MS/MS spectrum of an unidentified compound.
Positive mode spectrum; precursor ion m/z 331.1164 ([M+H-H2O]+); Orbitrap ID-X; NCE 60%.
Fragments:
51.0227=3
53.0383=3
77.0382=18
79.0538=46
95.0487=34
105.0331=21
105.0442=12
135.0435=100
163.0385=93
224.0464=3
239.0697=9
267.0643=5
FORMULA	C18H20O7
NAME	[6-(hydroxymethyl)-1,3-benzodioxol-5-yl](3,4,5-trimethoxyphenyl)methanol
SMILES	COc1cc(C(O)c2cc3c(cc2CO)OCO3)cc(OC)c1OC
